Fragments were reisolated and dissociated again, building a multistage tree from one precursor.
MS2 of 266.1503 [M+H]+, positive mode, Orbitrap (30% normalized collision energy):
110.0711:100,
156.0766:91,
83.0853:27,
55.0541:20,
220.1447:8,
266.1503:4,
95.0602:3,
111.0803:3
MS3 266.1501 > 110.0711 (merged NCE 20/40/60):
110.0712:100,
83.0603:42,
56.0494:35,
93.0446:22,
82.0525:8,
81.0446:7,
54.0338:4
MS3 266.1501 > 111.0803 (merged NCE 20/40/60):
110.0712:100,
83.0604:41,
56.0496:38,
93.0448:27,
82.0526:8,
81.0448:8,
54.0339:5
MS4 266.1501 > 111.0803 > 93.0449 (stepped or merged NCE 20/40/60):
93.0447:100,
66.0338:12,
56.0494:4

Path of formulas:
C13H20N3O3+ -(C8H12O3)-> C5H8N3+
C13H20N3O3+ -(C6H9N3O2)-> C7H11O+
{"formula": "C13H19N3O3", "smiles": "CC1(C)CC(C(=O)NC(Cc2cnc[nH]2)C(=O)O)C1"}
